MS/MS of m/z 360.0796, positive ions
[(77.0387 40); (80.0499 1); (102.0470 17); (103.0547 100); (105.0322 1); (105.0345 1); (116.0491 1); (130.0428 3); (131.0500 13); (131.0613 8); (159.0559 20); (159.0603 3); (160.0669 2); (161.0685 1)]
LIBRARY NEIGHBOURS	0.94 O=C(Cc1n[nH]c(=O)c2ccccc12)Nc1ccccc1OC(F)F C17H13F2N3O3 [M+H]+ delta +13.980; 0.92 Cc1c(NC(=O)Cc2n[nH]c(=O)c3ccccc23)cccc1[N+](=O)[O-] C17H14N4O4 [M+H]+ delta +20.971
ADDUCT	[M+H]+
NEUTRAL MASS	359.0718
FORMULA	C17H11F2N3O4
DIAGNOSTIC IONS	77.0387 = phenyl
SMILES	O=C(Cc1n[nH]c(=O)c2ccccc12)Nc1ccc2c(c1)OC(F)(F)O2
INSTRUMENT	Bruker timsTOF Pro 2
COLLISION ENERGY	60 eV
CCS	178.1
